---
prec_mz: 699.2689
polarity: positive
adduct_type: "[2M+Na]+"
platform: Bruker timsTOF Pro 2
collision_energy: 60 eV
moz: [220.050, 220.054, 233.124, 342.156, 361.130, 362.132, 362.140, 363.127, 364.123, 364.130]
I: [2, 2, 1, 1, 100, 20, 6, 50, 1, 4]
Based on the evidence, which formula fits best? C17H23ClN2O3. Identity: 3-(2-chlorophenoxy)-N-[(1-methoxycyclobutyl)methyl]pyrrolidine-1-carboxamide. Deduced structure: COC1(CNC(=O)N2CCC(Oc3ccccc3Cl)C2)CCC1.
